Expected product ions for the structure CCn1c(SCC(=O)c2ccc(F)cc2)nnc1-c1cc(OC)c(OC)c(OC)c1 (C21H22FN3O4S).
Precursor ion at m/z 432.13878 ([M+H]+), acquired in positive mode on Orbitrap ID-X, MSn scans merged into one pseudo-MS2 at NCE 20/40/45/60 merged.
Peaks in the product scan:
msms <- data.frame(mz = c(109.04469, 194.08119, 252.04411, 280.07531, 294.09097, 371.10991, 404.10753, 432.13837),
  intensity = c(8, 12, 9, 11, 11, 9, 9, 100))
